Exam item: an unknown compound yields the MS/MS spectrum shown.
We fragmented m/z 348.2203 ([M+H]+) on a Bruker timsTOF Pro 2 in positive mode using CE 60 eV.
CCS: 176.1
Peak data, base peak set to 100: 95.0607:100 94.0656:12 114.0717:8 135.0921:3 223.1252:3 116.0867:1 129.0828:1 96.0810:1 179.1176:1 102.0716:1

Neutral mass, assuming [M+H]+: 348.2203 - 1.0073 = 347.2130 Da.
Against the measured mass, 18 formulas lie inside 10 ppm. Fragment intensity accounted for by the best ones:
C15H27F2N5O2 -0.7 ppm, 100%
C16H31FN3O2P -2.2 ppm, 100%
C18H26FN5O +2.5 ppm, 100%
C15H30FN5OS -7.2 ppm, 98%
Peak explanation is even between C18H26FN5O and C15H27F2N5O2. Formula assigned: C18H26FN5O (+2.5 ppm, RDBE 8).
Main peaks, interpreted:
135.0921 C8H11N2+, loss of C10H16FN3O
114.0717 C6H9FN+, loss of C12H18N4O
95.0607 C5H7N2+, loss of C13H20FN3O
94.0656 C6H8N+, loss of C12H19FN4O
Substructure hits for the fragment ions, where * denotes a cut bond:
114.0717 *CC1CC(F)CN1C*
95.0607 *Cc1nccn1C
94.0656 *C1(C#N)CCCC1
The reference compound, CN(CC1CC(F)CN1Cc1nccn1C)C(=O)C1(C#N)CCCC1, has the formula C18H26FN5O.
